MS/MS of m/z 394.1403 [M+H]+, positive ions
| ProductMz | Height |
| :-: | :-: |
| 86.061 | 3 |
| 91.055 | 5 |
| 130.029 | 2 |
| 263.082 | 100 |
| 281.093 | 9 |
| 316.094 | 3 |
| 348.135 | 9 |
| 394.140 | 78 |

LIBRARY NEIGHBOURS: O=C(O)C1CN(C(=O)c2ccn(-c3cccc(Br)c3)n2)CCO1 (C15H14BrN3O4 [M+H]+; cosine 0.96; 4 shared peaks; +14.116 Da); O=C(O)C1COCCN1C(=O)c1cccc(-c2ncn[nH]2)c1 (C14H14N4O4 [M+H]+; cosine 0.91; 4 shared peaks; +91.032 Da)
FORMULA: C21H19N3O5
DIAGNOSTIC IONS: 91.055 = benzyl/tropylium
GROUPS: carboxylic acid, amide, benzene ring, morpholine
SMILES: C1CN(C(=O)c2nn(Cc3ccccc3)c(=O)c3ccccc23)CC(C(=O)O)O1
INSTRUMENT: Bruker timsTOF Pro 2
COLLISION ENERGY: 20 eV
CCS: 185.9
